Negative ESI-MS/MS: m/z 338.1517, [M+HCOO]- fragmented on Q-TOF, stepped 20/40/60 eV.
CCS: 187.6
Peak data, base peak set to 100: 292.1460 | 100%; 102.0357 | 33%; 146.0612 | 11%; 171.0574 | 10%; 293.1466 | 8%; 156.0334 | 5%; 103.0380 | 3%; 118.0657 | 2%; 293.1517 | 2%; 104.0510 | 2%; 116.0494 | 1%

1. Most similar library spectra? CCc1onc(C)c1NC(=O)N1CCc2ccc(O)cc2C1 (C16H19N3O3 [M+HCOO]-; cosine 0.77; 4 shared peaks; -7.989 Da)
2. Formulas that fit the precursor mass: C18H19N3O (+2.3 ppm), C13H25FNO3P (-7.2 ppm), C11H16FN9 (+7.6 ppm); 16 CHNOPSFCl formulas within 10 ppm
3. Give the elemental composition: C18H19N3O
4. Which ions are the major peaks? 292.1460 C18H18N3O-, 171.0574 C10H7N2O-, 156.0334 C9H4N2O-, 146.0612 C9H8NO-, 102.0357 C7H4N-
5. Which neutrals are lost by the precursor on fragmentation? CH2O2 (formic acid from the adduct) to 292.1460
6. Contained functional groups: nitrile, urea, benzene ring
7. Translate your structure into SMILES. N(C(=O)NC(C)c1ccc(C#N)cc1)C(C)c1ccccc1
